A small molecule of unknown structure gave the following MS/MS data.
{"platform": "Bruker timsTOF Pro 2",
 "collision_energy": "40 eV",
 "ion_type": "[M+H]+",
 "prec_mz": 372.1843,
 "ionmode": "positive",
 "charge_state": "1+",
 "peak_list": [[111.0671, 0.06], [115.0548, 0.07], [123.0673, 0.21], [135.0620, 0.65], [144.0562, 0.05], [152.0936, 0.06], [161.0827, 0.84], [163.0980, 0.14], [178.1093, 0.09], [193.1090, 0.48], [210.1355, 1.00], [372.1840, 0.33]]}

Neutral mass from [M+H]+: 372.1843 - 1.0073 = 371.1770 Da.
Taking C19H22FN5O2 from the 54 candidates at 10 ppm (+3.4 ppm error, RDBE 11).
My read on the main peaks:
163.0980 C8H11N4+, loss of C11H12FNO2
161.0827 C8H9N4+, loss of C11H14FNO2
152.0936 C6H10N5+, loss of C13H13FO2
144.0562 C8H6N3+, loss of C11H17FN2O2
135.0620 C9H8F+, loss of C10H15N5O2
Which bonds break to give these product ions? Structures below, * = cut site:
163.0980 *C1CN(c2ccnc(N)n2)CC1*
161.0827 *C1CN(c2ccnc(N)n2)CC1*
135.0620 *CC=Cc1ccccc1F
Everything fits COC1CN(c2ccnc(N)n2)CC1NC(=O)CC=Cc1ccccc1F, a C19H22FN5O2 molecule.
